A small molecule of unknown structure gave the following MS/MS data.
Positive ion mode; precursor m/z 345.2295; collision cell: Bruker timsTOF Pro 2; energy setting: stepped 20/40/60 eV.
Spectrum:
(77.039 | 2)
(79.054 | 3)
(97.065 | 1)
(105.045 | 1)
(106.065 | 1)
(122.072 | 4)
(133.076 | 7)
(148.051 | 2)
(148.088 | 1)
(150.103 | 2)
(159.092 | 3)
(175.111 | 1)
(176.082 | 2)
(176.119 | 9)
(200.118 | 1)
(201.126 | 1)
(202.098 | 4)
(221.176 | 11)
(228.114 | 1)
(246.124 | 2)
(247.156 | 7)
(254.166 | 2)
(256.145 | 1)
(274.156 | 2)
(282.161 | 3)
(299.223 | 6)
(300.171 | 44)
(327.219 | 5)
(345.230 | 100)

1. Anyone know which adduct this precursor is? [M+H]+
2. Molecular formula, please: C19H28N4O2
3. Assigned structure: CN(C)C1CCN(c2ccc(NC(=O)C3CC4CCC3O4)nc2)CC1
